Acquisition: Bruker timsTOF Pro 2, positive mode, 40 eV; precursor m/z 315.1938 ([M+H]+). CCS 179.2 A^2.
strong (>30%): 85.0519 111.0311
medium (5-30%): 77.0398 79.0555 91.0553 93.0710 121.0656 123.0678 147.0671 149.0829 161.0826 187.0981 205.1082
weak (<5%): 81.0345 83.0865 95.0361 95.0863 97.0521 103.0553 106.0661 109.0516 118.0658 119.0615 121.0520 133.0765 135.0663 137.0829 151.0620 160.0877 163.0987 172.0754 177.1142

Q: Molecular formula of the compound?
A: C16H22N6O
Q: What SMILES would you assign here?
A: C#CCCC1(CCC(=O)Nc2ncn(C3CCCCC3)n2)N=N1
